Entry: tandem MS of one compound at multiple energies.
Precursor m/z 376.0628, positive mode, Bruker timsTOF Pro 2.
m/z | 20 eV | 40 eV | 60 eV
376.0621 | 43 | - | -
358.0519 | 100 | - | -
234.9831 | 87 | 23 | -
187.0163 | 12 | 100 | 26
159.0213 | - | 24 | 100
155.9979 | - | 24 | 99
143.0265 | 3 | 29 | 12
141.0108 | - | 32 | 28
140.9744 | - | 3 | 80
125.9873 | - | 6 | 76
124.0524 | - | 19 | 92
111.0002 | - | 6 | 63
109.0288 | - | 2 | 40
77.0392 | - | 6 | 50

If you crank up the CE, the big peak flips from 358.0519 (C15H17ClNO5S+) to 159.0213 (C7H8ClO2+).
ADDUCT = [M+H]+
FRAGMENTS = 358.0519 C15H17ClNO5S+; 234.9831 C8H8ClO4S+; 159.0213 C7H8ClO2+; 143.0265 C7H8ClO+; 141.0108 C7H6ClO+; 111.0002 C6H4Cl+; 109.0288 C6H5O2+; 77.0392 C6H5+
FORMULA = C15H18ClNO6S
SMILES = COc1cc(OC)c(S(=O)(=O)N2C3CCC2C(C(=O)O)C3)cc1Cl
